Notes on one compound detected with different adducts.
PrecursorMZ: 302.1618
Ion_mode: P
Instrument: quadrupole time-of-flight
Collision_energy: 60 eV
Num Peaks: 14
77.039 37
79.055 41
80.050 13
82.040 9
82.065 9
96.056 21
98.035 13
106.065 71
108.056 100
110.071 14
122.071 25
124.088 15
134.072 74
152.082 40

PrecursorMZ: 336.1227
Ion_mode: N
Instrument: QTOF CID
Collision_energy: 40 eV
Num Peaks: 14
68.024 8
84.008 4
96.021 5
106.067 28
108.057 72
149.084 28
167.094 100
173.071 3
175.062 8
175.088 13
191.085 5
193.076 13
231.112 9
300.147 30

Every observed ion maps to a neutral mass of 301.1545 from 302.1618 as [M+H]+, 301.1533 from 336.1227 as [M+Cl]-.
FORMULA: C15H19N5O2
FRAGMENTS: from the [M+Cl]- precursor, 300.147 C15H18N5O2-; 167.094 C7H11N4O-; 149.084 C7H9N4-; 108.057 C5H6N3-; 106.067 C7H8N-
SMILES: C(=O)(NCC1CCC(c2ncn[nH]2)O1)c1[nH]ccc1C1CC1
